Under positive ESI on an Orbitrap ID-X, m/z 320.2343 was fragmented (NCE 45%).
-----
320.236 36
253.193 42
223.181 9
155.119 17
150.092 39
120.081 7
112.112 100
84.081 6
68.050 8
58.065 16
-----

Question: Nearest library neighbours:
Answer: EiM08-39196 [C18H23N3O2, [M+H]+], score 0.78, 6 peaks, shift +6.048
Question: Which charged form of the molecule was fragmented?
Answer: [M+H]+
Question: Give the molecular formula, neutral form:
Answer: C18H29N3O2
Question: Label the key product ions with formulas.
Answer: 253.193 C14H25N2O2+; 150.092 C9H12NO+; 112.112 C7H14N+
Question: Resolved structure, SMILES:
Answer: CCN1CCCC1CNC(=O)CC1(n2cccc2)CCOCC1
